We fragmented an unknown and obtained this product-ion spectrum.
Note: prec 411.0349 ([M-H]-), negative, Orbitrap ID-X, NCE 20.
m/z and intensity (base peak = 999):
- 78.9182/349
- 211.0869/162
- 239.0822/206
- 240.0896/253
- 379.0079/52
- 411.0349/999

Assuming [M-H]-, what neutral mass results? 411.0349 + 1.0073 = 412.0422 Da.
Elemental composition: C20H17BrN2O3, -0.2 ppm, RDBE 13.
Interpreting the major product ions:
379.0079 C19H12BrN2O2-, loss of methanol (CH4O)
240.0896 C14H12N2O2-, loss of C6H4BrO
239.0822 C14H11N2O2-, loss of C6H5BrO
211.0869 C13H11N2O-, loss of C7H5BrO2
78.9182 Br-, loss of C20H16N2O3; bromide
Structural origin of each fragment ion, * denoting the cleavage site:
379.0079 *c1ccc(C(=O)Nc2cccnc2)cc1COc1ccccc1Br
240.0896 *Cc1cc(C(=O)Nc2cccnc2)ccc1OC
239.0822 *Cc1cc(C(=O)Nc2cccnc2)ccc1OC
211.0869 *Cc1cc(C(=O)Nc2cccnc2)ccc1*
Identified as 3-[(2-bromophenoxy)methyl]-4-methoxy-N-(3-pyridinyl)benzamide (C20H17BrN2O3); SMILES: COc1ccc(C(=O)Nc2cccnc2)cc1COc1ccccc1Br
